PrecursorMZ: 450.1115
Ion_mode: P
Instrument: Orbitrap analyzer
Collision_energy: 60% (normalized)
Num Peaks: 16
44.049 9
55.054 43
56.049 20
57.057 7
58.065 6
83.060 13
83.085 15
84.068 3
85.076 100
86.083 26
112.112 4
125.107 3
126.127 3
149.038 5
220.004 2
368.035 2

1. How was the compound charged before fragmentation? [M+H]+
2. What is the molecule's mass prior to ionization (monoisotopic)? 449.1055
3. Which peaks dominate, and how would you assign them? 86.083 C4H10N2+; 85.076 C4H9N2+; 83.085 C6H11+; 83.060 C4H7N2+; 57.057 C3H7N+; 56.049 C3H6N+; 55.054 C4H7+; 44.049 C2H6N+
4. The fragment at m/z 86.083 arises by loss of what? C14H13F3NO3S2
5. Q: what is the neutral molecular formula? C18H22F3N3O3S2
6. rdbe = 8
7. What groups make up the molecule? tertiary amine; sulfonamide; piperazine; thiophene; trifluoromethyl
8. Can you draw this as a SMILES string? O=S(=O)(c1cc(-c2cc(C(F)(F)F)on2)cs1)N1CCN(C2CCCCC2)CC1
9. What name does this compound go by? 1-CYCLOHEXYL-4-({4-[5-(TRIFLUOROMETHYL)-1,2-OXAZOL-3-YL]THIOPHEN-2-YL}SULFONYL)PIPERAZINE
